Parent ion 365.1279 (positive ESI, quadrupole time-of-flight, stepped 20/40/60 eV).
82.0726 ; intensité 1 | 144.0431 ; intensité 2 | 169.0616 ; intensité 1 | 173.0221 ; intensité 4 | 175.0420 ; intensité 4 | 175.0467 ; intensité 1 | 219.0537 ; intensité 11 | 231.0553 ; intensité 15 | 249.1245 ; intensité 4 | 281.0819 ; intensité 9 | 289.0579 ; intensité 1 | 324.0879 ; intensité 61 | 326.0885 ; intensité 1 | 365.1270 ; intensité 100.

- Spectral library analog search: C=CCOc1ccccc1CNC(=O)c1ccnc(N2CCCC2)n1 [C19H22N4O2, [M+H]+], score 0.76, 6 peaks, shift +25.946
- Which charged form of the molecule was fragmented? [M+Na]+
- What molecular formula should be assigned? C19H19FN2O3
- Which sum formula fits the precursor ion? C19H19FN2NaO3+
- Proposed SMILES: C=CCOc1ccccc1CNC(=O)c1cc(NC(C)=O)ccc1F
